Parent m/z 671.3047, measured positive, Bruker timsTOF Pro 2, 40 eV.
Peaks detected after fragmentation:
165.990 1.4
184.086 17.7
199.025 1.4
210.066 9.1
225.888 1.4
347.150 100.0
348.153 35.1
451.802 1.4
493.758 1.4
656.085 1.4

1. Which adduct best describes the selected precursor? [2M+Na]+
2. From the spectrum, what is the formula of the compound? C18H20N4O2
3. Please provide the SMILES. COc1ccc(CNC(=O)NCCc2cn3ccccc3n2)cc1
4. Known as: 3-(2-{imidazo[1,2-a]pyridin-2-yl}ethyl)-1-[(4-methoxyphenyl)methyl]urea
